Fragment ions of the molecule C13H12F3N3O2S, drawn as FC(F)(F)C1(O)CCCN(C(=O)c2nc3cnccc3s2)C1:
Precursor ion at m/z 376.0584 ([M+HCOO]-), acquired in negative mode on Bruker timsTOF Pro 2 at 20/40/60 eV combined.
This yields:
260.050 100 C12H10N3O2S-
135.002 54 C6H3N2S-
330.053 43 C13H11F3N3O2S-
232.055 27
117.047 2
Ion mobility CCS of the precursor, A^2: 177.3
